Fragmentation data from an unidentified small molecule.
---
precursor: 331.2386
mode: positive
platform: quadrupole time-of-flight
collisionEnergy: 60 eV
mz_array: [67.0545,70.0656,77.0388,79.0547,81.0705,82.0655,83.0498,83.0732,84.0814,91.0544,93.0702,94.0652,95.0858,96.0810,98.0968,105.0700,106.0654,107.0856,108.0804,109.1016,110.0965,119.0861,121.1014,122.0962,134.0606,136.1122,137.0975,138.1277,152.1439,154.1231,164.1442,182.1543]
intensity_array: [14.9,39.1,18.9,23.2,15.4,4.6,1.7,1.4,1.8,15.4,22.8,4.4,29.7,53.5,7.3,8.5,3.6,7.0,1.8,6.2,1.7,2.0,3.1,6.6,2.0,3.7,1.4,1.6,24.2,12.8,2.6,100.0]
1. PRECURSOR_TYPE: [M+H]+
2. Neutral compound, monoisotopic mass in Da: 330.2307
3. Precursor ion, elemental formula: C20H31N2O2+
4. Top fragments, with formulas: 182.1543 C11H20NO+; 152.1439 C10H18N+; 96.0810 C6H10N+; 95.0858 C7H11+; 70.0656 C4H8N+
5. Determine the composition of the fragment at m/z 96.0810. C6H10N+
6. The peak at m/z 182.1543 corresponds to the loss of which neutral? C9H11NO
7. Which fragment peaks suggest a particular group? 77.0388 = phenyl
8. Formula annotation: C20H30N2O2
9. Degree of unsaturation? 7
10. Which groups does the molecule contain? amide, tertiary amine, benzene ring, piperidine
11. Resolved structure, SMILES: CN(C(=O)CCN1CCC(C2CCOCC2)CC1)c1ccccc1
